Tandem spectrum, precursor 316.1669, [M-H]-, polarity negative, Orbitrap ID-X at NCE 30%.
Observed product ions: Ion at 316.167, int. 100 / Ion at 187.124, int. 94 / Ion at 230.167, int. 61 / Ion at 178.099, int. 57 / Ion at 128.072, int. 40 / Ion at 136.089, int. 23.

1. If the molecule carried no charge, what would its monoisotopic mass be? 317.1739
2. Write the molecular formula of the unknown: C17H23N3O3
3. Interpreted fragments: 230.167 C14H20N3-, 187.124 C12H15N2-, 178.099 C9H12N3O-
4. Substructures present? carboxylic acid; amide; pyridine; piperazine
5. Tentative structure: CC(=O)N1CCN(c2cccc(C(=O)O)n2)CC12CCCCC2
